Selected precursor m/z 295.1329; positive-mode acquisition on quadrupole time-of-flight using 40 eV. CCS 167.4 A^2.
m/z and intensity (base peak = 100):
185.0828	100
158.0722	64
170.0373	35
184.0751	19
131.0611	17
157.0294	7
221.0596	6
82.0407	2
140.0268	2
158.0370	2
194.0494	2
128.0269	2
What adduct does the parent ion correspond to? [M+H]+. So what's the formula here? C14H19ClN4O. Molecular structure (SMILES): CC(C)(C)n1ncnc1CNc1cc(CO)ccc1Cl.
